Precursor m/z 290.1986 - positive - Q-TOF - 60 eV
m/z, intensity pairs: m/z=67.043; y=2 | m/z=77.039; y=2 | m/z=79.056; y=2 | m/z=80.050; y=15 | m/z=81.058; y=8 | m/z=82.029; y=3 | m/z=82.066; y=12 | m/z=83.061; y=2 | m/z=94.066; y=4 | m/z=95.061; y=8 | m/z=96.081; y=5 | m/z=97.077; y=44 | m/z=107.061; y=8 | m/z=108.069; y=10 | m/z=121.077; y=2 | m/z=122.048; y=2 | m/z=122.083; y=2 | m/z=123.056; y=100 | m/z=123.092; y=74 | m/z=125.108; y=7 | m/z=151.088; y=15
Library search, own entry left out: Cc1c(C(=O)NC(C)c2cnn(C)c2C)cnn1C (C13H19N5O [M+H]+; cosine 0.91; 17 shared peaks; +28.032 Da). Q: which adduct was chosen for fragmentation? [M+H]+. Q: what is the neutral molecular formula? C15H23N5O. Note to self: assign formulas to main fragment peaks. 151.088 C8H11N2O+; 123.092 C7H11N2+; 123.056 C6H7N2O+; 108.069 C6H8N2+; 107.061 C6H7N2+; 97.077 C5H9N2+; 95.061 C5H7N2+; 80.050 C5H6N+. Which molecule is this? N-[1-(1,5-dimethyl-1H-pyrazol-4-yl)ethyl]-1-ethyl-3,5-dimethyl-1H-pyrazole-4-carboxamide. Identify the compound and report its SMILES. CCn1nc(C)c(C(=O)NC(C)c2cnn(C)c2C)c1C.
